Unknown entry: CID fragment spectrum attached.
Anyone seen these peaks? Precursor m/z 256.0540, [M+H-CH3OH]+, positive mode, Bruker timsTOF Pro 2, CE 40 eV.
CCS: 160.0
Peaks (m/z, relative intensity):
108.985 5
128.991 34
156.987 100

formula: C13H15ClFNO3
smiles: COC(=O)C(C)(C)CNC(=O)c1cccc(F)c1Cl
